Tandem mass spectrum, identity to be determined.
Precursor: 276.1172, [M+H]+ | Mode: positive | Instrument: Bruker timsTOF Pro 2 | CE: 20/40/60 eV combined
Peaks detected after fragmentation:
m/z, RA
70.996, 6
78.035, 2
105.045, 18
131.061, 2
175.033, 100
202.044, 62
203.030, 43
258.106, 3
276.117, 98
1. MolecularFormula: C14H17N3OS
2. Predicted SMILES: CC(C)CNC(=O)Cc1csc(-c2ccccn2)n1
